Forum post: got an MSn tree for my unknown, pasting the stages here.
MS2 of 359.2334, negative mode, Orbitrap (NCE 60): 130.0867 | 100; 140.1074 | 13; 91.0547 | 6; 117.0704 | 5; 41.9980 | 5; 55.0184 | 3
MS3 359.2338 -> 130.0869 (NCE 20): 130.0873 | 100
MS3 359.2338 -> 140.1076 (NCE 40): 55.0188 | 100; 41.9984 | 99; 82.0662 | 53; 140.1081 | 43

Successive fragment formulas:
C21H31N2O3- -(C15H19NO)-> C6H12NO2-
C21H31N2O3- -(C13H17NO2)-> C8H14NO-
ADDUCT: [M-H]-
FORMULA: C21H32N2O3
SMILES: CCC(C)C(NC(=O)C(C)N1CCC(Cc2ccccc2)CC1)C(=O)O
